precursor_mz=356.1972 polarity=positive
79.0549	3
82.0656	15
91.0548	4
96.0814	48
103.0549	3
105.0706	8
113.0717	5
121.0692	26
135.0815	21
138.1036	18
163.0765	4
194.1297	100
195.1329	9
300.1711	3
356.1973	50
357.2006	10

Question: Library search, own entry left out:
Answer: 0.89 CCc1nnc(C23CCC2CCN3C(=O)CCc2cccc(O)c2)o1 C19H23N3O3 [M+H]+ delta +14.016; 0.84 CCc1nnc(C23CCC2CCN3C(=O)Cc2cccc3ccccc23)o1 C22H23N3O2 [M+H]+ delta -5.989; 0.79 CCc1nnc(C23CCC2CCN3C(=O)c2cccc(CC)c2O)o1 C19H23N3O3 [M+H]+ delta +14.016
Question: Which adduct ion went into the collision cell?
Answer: [M+H]+
Question: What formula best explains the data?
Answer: C20H25N3O3
Question: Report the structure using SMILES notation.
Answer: CCc1nnc(C23CCC2CCN3C(=O)CCc2cccc(OC)c2)o1
Question: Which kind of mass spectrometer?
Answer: Bruker timsTOF Pro 2
Question: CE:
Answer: stepped 20/40/60 eV
Question: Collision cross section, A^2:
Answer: 178.8
